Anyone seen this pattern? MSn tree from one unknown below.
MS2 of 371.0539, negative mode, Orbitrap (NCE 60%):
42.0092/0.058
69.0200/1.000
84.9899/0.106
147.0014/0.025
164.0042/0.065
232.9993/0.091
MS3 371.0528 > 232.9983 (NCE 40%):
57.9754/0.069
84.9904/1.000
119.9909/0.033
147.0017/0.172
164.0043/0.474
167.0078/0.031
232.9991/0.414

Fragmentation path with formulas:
C13H10F3N6O2S- -(C2H7FN4O2)-> C11H3F2N2S-
Q: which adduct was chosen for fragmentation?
[M-H]-
Which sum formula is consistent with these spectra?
C13H11F3N6O2S
Best-matching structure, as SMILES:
O=C(CCCn1cnnn1)Nc1nc2ccc(OC(F)(F)F)cc2s1
